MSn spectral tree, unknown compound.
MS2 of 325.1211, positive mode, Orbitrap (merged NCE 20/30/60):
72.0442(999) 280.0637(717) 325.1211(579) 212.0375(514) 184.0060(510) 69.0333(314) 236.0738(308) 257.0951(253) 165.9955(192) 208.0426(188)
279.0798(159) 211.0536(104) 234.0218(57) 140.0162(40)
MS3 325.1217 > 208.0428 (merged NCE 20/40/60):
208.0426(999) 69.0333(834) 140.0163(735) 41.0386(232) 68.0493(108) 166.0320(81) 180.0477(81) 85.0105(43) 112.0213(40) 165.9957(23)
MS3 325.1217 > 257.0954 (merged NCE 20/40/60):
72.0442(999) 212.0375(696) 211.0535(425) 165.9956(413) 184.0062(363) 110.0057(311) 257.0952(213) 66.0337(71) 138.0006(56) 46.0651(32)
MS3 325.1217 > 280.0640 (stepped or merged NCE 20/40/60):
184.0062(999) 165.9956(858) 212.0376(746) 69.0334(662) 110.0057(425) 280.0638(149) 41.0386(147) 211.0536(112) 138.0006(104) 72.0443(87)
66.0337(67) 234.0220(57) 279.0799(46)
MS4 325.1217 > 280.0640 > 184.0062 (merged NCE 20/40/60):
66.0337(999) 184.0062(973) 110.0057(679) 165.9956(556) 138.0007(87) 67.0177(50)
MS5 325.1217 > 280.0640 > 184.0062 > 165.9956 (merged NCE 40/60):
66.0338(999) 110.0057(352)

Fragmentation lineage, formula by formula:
C15H21N2O4S+ -(C5H11NO2)-> C10H10NO2S+
C15H21N2O4S+ -(C4H4O)-> C11H17N2O3S+
C15H21N2O4S+ -(C2H7N)-> C13H14NO4S+
{"adduct": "[M+H]+", "formula": "C15H20N2O4S", "smiles": "CCOC(=O)c1c(NC(=O)C2CC2)sc(C(=O)N(C)C)c1C"}
